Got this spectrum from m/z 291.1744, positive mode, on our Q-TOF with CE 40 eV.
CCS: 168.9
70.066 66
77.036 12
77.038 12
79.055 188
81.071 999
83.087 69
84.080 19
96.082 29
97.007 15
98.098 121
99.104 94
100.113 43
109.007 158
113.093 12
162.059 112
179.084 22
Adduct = [M+H]+
Formula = C13H26N2O3S
Precursor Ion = C13H27N2O3S+
Smiles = COC1CCC(NS(=O)(=O)N2CCCCCC2)CC1
